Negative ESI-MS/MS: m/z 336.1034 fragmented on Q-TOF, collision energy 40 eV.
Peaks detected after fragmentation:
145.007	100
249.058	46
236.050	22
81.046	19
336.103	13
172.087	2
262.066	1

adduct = [M-H]-
neutral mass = 337.1096
precursor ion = C15H18N3O4S-
fragments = 236.050 C10H10N3O2S-; 145.007 C4H5N2O2S-; 81.046 C4H5N2-
formula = C15H19N3O4S
rdbe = 8
groups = carboxylic acid, aniline nitrogen, sulfonamide, benzene ring, pyrazole
smiles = CCC(Cc1ccc(NS(=O)(=O)c2ccnn2C)cc1)C(=O)O
